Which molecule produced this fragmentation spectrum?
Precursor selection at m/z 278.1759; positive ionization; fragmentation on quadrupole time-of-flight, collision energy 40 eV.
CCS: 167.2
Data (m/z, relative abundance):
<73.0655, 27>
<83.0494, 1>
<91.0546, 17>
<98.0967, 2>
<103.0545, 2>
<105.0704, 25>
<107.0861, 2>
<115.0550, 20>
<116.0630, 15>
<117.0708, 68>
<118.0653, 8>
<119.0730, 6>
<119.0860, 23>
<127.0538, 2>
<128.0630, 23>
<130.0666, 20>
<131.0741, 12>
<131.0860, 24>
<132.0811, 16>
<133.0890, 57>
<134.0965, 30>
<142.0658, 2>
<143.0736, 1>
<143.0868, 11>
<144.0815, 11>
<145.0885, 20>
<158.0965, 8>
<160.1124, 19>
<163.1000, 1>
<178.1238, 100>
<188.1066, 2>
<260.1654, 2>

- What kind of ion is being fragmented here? [M+H]+
- Assign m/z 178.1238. C11H16NO+
- Precursor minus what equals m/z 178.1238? C5H8O2
- Chemical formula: C16H23NO3
- IHD? 6
- Which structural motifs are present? amide; alcohol; benzene ring; morpholine
- Report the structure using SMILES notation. CC(C)(CO)C(=O)N1CCOC(c2ccccc2C)C1
